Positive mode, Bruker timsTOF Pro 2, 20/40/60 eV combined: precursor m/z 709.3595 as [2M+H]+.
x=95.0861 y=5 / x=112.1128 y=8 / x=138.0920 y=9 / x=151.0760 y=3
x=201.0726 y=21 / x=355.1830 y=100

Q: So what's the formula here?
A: C18H24F2N2O3
Q: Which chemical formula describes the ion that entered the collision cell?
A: C36H49F4N4O6+
Q: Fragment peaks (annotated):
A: 355.1830 C18H25F2N2O3+; 201.0726 C10H11F2O2+; 112.1128 C7H14N+; 95.0861 C7H11+
Q: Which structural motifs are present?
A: urea; benzene ring
Q: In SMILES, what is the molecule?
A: O(CC)c1cc(CNC(=O)N2CC3(CCCC3)C2)ccc1OC(F)F
